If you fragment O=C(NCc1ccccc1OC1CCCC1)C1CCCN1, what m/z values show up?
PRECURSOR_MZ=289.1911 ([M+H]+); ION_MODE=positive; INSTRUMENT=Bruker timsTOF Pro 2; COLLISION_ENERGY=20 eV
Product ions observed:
tall, >30%: 107.0499,175.1123,221.1289,289.1922 | medium, 5-30%: 70.0663,115.0874,124.0765 | short, <5%: 127.0872,192.1389
Ion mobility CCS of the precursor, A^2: 175.5
